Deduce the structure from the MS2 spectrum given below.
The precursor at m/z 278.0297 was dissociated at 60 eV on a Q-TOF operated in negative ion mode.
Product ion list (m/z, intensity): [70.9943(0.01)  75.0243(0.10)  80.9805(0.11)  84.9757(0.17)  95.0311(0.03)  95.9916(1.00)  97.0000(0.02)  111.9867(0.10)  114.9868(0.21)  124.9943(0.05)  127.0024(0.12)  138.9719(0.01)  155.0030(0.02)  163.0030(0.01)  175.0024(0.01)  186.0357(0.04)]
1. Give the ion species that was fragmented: [M-H]-
2. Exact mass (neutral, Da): 279.0365
3. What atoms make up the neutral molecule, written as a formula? C13H10FNO3S
4. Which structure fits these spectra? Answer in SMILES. C(=O)(OC)c1csc(NC(=O)c2cccc(F)c2)c1
